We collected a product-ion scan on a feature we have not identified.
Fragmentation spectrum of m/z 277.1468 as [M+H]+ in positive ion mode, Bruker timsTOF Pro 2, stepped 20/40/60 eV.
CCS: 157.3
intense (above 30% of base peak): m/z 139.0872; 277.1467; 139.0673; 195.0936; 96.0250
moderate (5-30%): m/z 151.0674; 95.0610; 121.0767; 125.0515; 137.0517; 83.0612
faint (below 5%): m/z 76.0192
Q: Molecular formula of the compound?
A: C14H17FN4O
Q: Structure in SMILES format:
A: Cc1cnn(CC2CN(c3ccc(F)cn3)CCO2)c1
Q: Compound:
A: 4-(5-fluoropyridin-2-yl)-2-[(4-methyl-1H-pyrazol-1-yl)methyl]morpholine
